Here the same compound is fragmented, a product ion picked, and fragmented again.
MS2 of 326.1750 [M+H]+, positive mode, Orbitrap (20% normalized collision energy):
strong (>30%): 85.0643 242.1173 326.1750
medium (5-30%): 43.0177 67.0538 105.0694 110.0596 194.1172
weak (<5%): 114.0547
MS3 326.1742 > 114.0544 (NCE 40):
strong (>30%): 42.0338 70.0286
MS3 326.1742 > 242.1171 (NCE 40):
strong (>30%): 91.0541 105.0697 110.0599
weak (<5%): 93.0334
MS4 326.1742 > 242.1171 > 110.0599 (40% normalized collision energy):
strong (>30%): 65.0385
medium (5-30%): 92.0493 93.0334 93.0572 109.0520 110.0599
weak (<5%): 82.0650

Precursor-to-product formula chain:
C20H24NO3+ -(C5H8O)-> C15H16NO2+ -(C9H8O)-> C6H8NO+
FORMULA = C20H23NO3
SMILES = C(Oc1ccc(NC(=O)CCc2ccccc2)cc1)C1CCCO1
NAME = N-[4-(oxolan-2-ylmethoxy)phenyl]-3-phenylpropanamide
